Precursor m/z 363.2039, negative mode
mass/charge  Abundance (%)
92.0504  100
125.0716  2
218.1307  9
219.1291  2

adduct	[M+HCOO]-
neutral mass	318.2056
candidate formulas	C17H26N4O2 (+0.4 ppm), C16H30O6 (+4.6 ppm), C10H23FN10O (+5.2 ppm), C17H31FO2S (+8.9 ppm); 13 CHNOPSFCl formulas within 10 ppm
formula	C17H26N4O2
fragments	218.1307 C12H16N3O-, 92.0504 C6H6N-
smiles	CC(C)(C)NC(=O)N1CCC(NC(=O)Cc2cccnc2)CC1
instrument	Bruker timsTOF Pro 2
collision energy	40 eV
ccs	189.9
